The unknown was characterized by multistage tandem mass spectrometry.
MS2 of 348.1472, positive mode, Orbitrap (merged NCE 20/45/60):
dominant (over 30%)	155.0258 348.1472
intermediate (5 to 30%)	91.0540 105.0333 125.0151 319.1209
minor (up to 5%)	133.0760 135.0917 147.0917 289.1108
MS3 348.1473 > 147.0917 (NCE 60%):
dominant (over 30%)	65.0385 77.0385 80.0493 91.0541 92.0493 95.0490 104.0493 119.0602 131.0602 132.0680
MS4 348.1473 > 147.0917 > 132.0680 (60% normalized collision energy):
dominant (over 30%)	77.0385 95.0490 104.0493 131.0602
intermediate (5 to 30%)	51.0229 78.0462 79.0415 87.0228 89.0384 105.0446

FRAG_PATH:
C18H23ClN3O2+ -(C9H12ClNO2)-> C9H11N2+ -(CH3)-> C8H8N2+
Question: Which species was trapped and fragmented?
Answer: [M+H]+
Question: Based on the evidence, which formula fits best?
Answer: C18H22ClN3O2
Question: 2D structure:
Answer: c1ccc(Cn2cnc3c2CCNC32CCOCC2)c(Cl)c1OC
